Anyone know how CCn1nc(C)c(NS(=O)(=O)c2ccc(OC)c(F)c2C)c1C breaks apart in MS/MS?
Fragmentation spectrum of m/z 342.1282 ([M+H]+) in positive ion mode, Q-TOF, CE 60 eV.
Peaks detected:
70.066;7, 71.073;4, 80.050;4, 83.061;18, 97.076;8, 107.061;18, 110.071;4, 111.078;3, 124.087;100, 138.104;4
CCS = 178.4
